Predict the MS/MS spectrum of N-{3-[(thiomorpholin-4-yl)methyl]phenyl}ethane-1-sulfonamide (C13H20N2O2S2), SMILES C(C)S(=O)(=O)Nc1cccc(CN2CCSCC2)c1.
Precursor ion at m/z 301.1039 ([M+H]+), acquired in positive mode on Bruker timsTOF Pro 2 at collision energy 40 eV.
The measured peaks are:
INTENSE: 198.059. MODERATE: 78.048; 105.058; 106.066. FAINT: 152.017.
